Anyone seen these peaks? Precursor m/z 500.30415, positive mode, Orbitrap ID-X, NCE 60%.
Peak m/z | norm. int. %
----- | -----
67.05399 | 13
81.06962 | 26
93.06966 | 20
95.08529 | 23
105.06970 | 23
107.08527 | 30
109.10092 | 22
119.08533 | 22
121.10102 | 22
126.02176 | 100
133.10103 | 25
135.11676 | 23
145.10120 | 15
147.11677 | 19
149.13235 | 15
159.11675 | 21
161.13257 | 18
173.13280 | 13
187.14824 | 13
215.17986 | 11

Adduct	[M+H]+
Formula	C26H45NO6S
Groups	amide; alcohol; sulfonic acid; steroid-type tetracycle
Smiles	CC(CCC(=O)NCCS(=O)(=O)O)C1CCC2C3CCC4CC(O)CCC4(C)C3CC(O)C12C
Name	Taurodeoxycholic acid
Main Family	Hominidae
